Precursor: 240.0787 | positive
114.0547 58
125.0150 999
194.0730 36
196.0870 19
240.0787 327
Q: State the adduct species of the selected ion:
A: [M+H]+
Q: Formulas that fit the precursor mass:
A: C12H14ClNO2 (+0.5 ppm), C5H14ClN7S (-2.4 ppm), C8H12F3N3S (+4.3 ppm), C9H15ClFNO3 (-4.3 ppm); 9 CHNOPSFCl formulas within 5 ppm
Q: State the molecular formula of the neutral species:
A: C12H14ClNO2
Q: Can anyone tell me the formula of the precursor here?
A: C12H15ClNO2+
Q: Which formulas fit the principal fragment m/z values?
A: 194.0730 C11H13ClN+; 125.0150 C7H6Cl+; 114.0547 C5H8NO2+
Q: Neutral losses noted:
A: CH2O2 (formic acid (or H2O + CO)) to 194.0730
Q: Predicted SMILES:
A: O=C(O)C1CCCN1Cc1ccc(Cl)cc1
Q: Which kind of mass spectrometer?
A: Orbitrap ID-X
Q: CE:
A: NCE 20%
